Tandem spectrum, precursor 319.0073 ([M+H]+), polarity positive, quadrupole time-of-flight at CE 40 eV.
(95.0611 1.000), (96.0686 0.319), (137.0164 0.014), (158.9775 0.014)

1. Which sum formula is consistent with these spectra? C12H12Cl2N2O2S
2. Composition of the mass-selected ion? C12H13Cl2N2O2S+
3. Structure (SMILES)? Cn1nccc1CS(=O)(=O)Cc1c(Cl)cccc1Cl
